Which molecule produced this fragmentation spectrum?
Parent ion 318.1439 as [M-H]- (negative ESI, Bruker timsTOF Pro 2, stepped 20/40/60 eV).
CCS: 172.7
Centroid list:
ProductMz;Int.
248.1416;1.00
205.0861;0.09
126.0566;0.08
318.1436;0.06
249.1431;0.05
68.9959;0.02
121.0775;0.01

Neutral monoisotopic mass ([M-H]-): 318.1439 + 1.0073 = 319.1512 Da
Accurate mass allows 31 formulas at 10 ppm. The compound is C14H20F3N3O2 (+1.3 ppm, 5 rings plus double bonds).
Product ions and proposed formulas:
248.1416 C13H18N3O2-, loss of CHF3
126.0566 C6H8NO2-, loss of C8H11F3N2
Hence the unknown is C(O)(C(NC(=O)c1cc(C2CC2)n(C)n1)C(C)C)C(F)(F)F, corresponding to C14H20F3N3O2.
